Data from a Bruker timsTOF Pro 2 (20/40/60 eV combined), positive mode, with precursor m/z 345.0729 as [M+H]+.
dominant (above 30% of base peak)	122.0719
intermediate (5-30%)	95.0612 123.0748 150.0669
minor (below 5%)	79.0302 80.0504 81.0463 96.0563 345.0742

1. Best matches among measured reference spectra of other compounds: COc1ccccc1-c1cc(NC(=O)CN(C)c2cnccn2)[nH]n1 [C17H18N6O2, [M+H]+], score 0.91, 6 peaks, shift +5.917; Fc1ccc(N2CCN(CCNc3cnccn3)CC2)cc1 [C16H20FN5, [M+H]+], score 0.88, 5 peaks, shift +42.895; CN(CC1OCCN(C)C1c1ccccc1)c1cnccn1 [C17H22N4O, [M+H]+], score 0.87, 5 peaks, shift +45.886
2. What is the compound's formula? C14H12ClF3N4O
3. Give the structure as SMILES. CN(CC(=O)Nc1ccc(Cl)c(C(F)(F)F)c1)c1ncccn1
